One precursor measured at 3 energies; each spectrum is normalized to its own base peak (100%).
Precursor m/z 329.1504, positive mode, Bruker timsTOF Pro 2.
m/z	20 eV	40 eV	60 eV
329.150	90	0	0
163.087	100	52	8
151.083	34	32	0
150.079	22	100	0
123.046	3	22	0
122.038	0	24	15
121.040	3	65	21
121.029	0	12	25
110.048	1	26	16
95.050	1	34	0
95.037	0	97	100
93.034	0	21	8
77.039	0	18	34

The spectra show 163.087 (C9H11N2O+) as the strongest signal at low energy, with 95.037 (C5H5NO+) taking its place at high energy.
1. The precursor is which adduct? [M+H]+
2. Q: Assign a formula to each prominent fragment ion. 163.087 C9H11N2O+, 150.079 C8H10N2O+, 123.046 C7H7O2+, 122.038 C7H6O2+, 121.040 C6H5N2O+, 121.029 C7H5O2+, 110.048 C5H6N2O+, 95.050 C6H7O+
3. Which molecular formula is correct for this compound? C18H20N2O4
4. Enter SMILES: CCOc1ccccc1OCC(=O)N1CC(C)Oc2ncccc21
